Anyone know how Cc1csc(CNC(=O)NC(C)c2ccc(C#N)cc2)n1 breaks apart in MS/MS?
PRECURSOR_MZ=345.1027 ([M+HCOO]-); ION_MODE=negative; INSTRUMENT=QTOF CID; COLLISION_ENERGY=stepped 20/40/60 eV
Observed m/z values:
strong (>30%): 98.0068 [C4H4NS-] 299.0969 [C15H15N4OS-]
medium (5-30%): 102.0348 [C7H4N-] 153.0128 [C6H5N2OS-] 156.0320 171.0561 [C10H7N2O-] 200.0825 [C11H10N3O-]
weak (<5%): 256.0930 [C14H14N3S-]
Collision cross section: 186.1
